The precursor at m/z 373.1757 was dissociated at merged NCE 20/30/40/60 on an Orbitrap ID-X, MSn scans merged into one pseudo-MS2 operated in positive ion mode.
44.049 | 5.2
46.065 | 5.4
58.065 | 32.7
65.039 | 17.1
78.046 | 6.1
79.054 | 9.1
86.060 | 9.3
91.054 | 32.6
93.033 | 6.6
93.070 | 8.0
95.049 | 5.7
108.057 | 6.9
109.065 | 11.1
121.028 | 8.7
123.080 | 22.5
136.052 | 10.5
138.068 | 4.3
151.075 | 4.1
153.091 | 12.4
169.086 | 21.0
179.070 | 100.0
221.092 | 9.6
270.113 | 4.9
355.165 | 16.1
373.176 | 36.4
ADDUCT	[M+H]+
FORMULA	C20H24N2O5
GROUPS	amide; methoxy; benzene ring
SMILES	COc1cc(C(=O)Nc2cccc(OCC(=O)N(C)C)c2)cc(OC)c1C
